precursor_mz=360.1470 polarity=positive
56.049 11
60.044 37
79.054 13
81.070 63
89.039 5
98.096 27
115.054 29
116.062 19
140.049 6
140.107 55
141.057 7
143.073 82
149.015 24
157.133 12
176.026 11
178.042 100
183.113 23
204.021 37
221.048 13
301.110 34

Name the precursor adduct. [M+H]+. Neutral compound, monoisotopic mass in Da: 359.1401. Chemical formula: C19H22ClN3O2. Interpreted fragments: 301.110 C17H18ClN2O+; 204.021 C11H7ClNO+; 178.042 C10H9ClN+; 143.073 C10H9N+; 140.107 C8H14NO+; 98.096 C6H12N+; 81.070 C6H9+; 60.044 C2H6NO+. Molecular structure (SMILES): CC(=O)NC1CCC(NC(=O)c2cc(-c3ccc(Cl)cc3)c[nH]2)CC1. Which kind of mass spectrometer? Orbitrap ID-X, MSn scans merged into one pseudo-MS2. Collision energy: NCE 20/30/40/60 merged.
